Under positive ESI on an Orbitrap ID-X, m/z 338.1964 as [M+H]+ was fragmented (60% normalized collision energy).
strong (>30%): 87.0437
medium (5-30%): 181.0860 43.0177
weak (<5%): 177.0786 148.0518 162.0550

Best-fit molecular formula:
C18H27NO5
Connectivity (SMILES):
COc1cc(C2NCCC3(OCCO3)C2(C)C)cc(OC)c1OC
